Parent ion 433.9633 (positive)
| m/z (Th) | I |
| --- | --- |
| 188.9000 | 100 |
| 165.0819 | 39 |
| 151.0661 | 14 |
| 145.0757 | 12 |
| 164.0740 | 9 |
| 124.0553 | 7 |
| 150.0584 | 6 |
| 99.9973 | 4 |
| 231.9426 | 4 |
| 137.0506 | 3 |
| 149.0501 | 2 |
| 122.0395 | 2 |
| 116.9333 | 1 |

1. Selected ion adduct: [M+H]+
2. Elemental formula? C14H13BrFN3O3S2
3. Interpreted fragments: 188.9000 C5H2BrOS+, 165.0819 C9H10FN2+, 151.0661 C8H8FN2+, 145.0757 C9H9N2+, 124.0553 C7H7FN+
4. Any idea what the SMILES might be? N1(CCNC(=O)c2cc(Br)cs2)c2cc(F)ccc2N(C)S1(=O)=O
5. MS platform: Orbitrap ID-X
6. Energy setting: NCE 60%
